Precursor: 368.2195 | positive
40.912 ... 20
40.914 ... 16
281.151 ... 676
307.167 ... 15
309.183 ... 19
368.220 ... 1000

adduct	[M+H]+
neutral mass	367.2121
formula	C19H25N7O
fragments	281.151 C15H17N6+
groups	alcohol, tertiary amine, aniline nitrogen, benzene ring, piperazine, pyrazole, pyrimidine
smiles	Cn1ncc2c(Nc3ccccc3C)nc(N3CCN(CCO)CC3)nc21
instrument	Orbitrap ID-X
collision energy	NCE 20%
